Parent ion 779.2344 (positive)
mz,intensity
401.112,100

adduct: [2M+Na]+
neutral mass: 378.1216
formula: C21H18N2O5
rdbe: 14
instrument: Bruker timsTOF Pro 2
collision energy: 40 eV
ccs: 244.8
